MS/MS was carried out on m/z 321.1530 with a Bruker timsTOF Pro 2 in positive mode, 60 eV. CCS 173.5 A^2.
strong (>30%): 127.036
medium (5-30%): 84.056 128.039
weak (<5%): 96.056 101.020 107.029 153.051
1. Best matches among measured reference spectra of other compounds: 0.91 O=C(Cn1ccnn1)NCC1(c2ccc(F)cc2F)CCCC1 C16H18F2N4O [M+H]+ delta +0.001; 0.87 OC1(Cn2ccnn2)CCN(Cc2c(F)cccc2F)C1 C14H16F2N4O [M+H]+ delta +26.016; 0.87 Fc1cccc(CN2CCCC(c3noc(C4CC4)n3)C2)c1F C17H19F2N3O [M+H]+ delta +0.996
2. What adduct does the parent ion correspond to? [M+H]+
3. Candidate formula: C16H18F2N4O
4. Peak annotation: 127.036 C7H5F2+; 84.056 C3H6N3+
5. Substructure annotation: amide; benzene ring; aryl fluoride
6. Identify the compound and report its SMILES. Cn1cnnc1CNC(=O)C1(c2ccc(F)cc2F)CCCC1
